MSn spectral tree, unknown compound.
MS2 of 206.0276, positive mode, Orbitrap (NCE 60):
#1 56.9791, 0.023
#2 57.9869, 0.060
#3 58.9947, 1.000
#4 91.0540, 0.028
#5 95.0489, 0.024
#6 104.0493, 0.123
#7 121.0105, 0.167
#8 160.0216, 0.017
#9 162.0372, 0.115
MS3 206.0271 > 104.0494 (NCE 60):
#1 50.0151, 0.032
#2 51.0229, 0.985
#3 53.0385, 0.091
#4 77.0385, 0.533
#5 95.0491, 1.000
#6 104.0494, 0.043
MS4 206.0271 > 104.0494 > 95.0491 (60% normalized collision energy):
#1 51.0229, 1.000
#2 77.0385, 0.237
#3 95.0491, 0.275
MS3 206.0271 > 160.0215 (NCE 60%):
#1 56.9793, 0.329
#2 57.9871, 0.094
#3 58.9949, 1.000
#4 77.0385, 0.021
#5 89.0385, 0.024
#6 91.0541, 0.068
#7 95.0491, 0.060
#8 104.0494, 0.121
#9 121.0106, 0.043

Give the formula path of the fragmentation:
C10H8NO2S+ -(CH2O2)-> C9H6NS+
adduct	[M+H]+
formula	C10H7NO2S
smiles	c1ccccc1-c1ncc(C(=O)O)s1
